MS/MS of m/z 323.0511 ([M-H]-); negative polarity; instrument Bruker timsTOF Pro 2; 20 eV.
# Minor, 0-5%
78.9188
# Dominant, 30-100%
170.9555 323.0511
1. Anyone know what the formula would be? C13H17BrN4O
2. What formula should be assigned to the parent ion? C13H16BrN4O-
3. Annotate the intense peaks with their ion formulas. 170.9555 C5H4BrN2-
4. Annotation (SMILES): c1(NC(=O)NC2CC3CCC(C2)N3)ccncc1Br
5. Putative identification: 3-{8-azabicyclo[3.2.1]octan-3-yl}-1-(3-bromopyridin-4-yl)urea
